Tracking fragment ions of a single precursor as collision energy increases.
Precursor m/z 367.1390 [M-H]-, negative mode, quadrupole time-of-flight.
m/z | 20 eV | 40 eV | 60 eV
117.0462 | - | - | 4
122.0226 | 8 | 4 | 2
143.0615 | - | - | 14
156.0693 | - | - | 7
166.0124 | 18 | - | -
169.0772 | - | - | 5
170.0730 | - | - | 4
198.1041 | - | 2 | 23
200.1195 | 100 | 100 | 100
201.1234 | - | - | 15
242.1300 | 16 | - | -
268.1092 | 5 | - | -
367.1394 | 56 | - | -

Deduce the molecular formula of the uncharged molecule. C17H19F3N4O2
Canonical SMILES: O=C(CC(=O)N1CCC(c2nc3ccccc3[nH]2)CC1)NCC(F)(F)F
